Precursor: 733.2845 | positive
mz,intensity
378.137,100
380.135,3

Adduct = [2M+Na]+
Neutral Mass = 355.1467
Formula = C18H21N5OS
Fragments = 378.137 C18H21N5NaOS+
Instrument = Bruker timsTOF Pro 2
Collision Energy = 20 eV
Ccs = 256.1
